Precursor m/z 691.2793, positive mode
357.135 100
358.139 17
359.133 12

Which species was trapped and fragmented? [2M+Na]+. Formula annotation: C18H23ClN2O2. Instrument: Bruker timsTOF Pro 2. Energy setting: 40 eV. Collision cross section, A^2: 258.4.
